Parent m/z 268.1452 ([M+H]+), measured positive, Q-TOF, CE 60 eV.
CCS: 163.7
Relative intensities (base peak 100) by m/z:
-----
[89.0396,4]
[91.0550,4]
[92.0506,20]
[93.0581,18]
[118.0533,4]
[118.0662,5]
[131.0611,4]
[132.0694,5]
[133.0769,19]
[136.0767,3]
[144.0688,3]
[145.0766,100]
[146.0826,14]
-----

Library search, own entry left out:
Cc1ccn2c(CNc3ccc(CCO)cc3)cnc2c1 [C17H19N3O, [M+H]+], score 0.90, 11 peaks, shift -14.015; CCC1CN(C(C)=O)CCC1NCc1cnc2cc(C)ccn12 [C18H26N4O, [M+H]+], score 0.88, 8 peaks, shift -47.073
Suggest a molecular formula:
C16H17N3O
Fingerprint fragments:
91.0550 = benzyl/tropylium
Which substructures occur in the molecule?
alcohol, aniline nitrogen, benzene ring, pyridine, imidazole
In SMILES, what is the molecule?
Cc1ccn2c(CNc3cccc(CO)c3)cnc2c1
